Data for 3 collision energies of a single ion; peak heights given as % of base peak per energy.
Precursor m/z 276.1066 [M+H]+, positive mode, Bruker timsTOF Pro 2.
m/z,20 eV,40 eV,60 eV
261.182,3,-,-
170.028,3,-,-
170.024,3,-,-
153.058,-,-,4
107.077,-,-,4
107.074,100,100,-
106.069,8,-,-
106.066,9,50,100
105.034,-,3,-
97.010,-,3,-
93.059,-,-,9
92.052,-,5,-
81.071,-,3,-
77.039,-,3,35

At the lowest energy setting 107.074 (C7H9N+) is the base peak; at the highest, 106.066 (C7H8N+) is.
Formula: C15H17NO2S
Smiles: CCc1ccc(S(=O)(=O)N(C)c2ccccc2)cc1
